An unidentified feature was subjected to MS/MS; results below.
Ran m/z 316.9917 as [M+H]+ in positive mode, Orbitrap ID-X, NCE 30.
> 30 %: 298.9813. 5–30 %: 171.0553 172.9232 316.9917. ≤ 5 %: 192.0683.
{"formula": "C14H9BrN2O2", "smiles": "O=C(Nc1cccc2cccnc12)c1ccc(Br)o1"}
